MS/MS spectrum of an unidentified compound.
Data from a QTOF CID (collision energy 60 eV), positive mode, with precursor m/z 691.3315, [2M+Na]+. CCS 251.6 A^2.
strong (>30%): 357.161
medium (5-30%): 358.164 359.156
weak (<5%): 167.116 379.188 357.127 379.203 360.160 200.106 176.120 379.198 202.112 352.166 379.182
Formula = C18H26N2O2S
Smiles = NC(=O)CC1CCN(C(=O)C2(c3cccs3)CCCCC2)CC1
